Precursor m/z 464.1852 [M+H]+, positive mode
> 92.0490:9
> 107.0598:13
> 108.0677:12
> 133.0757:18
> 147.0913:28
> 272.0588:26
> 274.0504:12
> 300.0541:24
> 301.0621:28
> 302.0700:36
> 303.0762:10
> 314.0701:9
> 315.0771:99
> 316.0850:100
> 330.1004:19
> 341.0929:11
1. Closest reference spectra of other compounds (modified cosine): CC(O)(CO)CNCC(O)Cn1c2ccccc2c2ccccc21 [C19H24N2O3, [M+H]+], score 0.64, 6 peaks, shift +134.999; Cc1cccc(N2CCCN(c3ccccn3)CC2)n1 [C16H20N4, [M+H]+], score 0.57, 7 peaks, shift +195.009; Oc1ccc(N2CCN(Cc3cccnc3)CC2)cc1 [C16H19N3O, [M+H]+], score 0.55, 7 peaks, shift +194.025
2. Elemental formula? C25H26ClN5O2
3. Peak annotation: 330.1004 C17H17ClN3O2+; 316.0850 C16H15ClN3O2+; 315.0771 C16H14ClN3O2+; 272.0588 C14H11ClN3O+; 147.0913 C9H11N2+; 133.0757 C8H9N2+; 108.0677 C6H8N2+; 107.0598 C6H7N2+
4. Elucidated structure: COc1cc(OC)c(-c2cn3ccc(N4CCC(NCc5ccncc5)C4)cc3n2)cc1Cl
5. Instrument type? Orbitrap ID-X
6. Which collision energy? NCE 60
